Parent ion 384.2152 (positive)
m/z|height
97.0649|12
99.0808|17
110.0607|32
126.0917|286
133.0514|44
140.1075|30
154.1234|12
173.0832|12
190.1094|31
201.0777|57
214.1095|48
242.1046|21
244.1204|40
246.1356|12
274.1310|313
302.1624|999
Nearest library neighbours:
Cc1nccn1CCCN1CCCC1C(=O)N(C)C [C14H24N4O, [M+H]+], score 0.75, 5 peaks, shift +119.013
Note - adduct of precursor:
[M+H]+
Formulas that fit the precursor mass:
C19H25N7O2 (+2.5 ppm), C14H25F4N7O (+5.9 ppm), C12H30N7O5P (+8.7 ppm), C17H24F3N7 (+8.9 ppm); 50 CHNOPSFCl formulas within 10 ppm
Give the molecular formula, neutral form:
C19H25N7O2
Best-matching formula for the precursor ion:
C19H26N7O2+
Key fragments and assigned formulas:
302.1624 C15H20N5O2+, 274.1310 C13H16N5O2+, 244.1204 C12H14N5O+, 214.1095 C11H12N5+, 201.0777 C10H9N4O+, 133.0514 C6H5N4+, 126.0917 C7H12NO+, 110.0607 C6H8NO+
Structure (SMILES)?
COC1(c2nc(-c3cnccn3)no2)CCN(CCCn2ccnc2C)CC1
Instrument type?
Bruker timsTOF Pro 2
Energy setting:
40 eV
Collision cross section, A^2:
183.6
